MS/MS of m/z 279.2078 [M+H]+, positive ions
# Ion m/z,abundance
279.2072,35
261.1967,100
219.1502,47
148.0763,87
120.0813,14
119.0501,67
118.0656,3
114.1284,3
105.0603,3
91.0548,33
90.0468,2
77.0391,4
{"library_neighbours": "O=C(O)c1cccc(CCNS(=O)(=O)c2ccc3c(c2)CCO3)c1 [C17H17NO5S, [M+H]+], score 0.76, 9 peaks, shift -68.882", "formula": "C16H26N2O2", "fragments": "261.1967 C16H25N2O+; 219.1502 C13H19N2O+; 148.0763 C9H10NO+; 120.0813 C8H10N+; 119.0501 C8H7O+; 114.1284 C7H16N+; 91.0548 C7H7+; 77.0391 C6H5+", "diagnostic_ions": "91.0548 = benzyl/tropylium, 77.0391 = phenyl", "smiles": "CC(C)(O)CN(Cc1cccc(C(=O)NC)c1)C(C)C", "name": "3-{[(2-hydroxy-2-methylpropyl)(propan-2-yl)amino]methyl}-N-methylbenzamide", "instrument": "Bruker timsTOF Pro 2", "collision_energy": "20/40/60 eV combined"}
